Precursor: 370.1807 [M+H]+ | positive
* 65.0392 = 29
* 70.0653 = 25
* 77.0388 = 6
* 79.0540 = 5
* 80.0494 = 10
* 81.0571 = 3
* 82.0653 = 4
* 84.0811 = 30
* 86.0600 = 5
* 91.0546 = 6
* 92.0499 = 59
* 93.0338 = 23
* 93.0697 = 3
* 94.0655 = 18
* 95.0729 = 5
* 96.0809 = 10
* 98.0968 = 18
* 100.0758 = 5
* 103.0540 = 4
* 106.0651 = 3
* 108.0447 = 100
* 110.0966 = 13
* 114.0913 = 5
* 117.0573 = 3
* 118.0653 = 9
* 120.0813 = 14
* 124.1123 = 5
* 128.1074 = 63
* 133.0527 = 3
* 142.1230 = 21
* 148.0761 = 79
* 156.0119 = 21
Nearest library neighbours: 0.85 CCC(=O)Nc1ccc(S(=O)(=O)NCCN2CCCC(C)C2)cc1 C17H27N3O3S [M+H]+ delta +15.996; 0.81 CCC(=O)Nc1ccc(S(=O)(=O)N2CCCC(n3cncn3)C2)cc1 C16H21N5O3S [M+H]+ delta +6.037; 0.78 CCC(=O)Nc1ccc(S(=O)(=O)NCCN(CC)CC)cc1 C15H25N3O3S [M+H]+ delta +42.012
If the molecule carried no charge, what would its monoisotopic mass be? 369.1722
Which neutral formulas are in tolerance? C16H25FN5O2P (+1.2 ppm), C17H27N3O4S (+3.2 ppm), C20H23F4NO (+5.0 ppm), C19H28ClNO4 (+7.4 ppm); 60 CHNOPSFCl formulas within 10 ppm
Formula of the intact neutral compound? C17H27N3O4S
Functional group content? amide; tertiary amine; sulfonamide; benzene ring; morpholine
Translate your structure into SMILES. CCC(=O)Nc1ccc(S(=O)(=O)NCCN2CC(C)OC(C)C2)cc1
MS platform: Bruker timsTOF Pro 2
Which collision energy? 60 eV
CCS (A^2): 194.5
